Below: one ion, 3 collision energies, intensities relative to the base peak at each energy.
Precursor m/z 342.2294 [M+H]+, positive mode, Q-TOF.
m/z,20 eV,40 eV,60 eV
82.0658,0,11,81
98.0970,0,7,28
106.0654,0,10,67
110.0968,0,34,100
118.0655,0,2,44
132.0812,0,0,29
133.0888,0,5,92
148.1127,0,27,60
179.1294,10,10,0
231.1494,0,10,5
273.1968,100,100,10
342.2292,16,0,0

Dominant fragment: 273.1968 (C17H25N2O+) at low energy, 110.0968 (C7H12N+) at high energy.
formula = C19H27N5O
smiles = CC(C)c1ccccc1NC(=O)CN1CCC(Cn2ccnn2)CC1
